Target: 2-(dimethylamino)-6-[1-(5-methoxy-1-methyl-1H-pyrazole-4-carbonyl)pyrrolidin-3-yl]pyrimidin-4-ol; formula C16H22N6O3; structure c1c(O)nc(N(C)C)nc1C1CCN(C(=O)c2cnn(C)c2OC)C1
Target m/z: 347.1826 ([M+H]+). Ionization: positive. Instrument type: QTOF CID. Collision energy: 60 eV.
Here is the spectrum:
large (>30%): 139.0507	124.0270 | medium (5-30%): 123.0191	68.9969 | small (<5%): 96.0317	96.0081	68.0367
CCS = 179.9
